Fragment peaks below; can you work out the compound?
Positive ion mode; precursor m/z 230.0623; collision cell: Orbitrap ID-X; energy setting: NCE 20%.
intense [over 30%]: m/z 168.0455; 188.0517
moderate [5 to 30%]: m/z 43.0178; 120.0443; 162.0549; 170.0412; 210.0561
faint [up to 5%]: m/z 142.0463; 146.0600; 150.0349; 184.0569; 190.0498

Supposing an [M+H]+ ion, M works out to 230.0623 - 1.0073 = 229.0550 Da.
At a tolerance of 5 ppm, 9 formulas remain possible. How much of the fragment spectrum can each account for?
C10H9F2NO3 -0.1 ppm, 98%
C7H14Cl2FN3 +0.6 ppm, 10%
C8H11F4NS +0.8 ppm, 11%
C5H15N3O3S2 -2.0 ppm, 11%
C13H8FNO2 +4.9 ppm, 33%
Checked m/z 170.0412 again - fits C8H6F2NO+ under C10H9F2NO3, nothing fits under C13H8FNO2.
The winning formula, C10H9F2NO3, shows a -0.1 ppm deviation and RDBE 6.
My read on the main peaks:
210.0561 C10H9FNO3+, loss of hydrogen fluoride (FH)
188.0517 C8H8F2NO2+, loss of ketene (C2H2O)
170.0412 C8H6F2NO+, loss of C2H4O2
168.0455 C8H7FNO2+, loss of C2H3FO
162.0549 C9H8NO2+, loss of CH2F2O
120.0443 C7H6NO+, loss of C3H4F2O2
43.0178 C2H3O+, loss of C8H7F2NO2
Bond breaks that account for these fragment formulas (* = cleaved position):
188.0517 *Nc1ccccc1C(F)(F)C(=O)O
120.0443 *C(=O)Nc1ccccc1*
With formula C10H9F2NO3, the structure that explains the spectrum is CC(=O)Nc1ccccc1C(F)(F)C(=O)O.
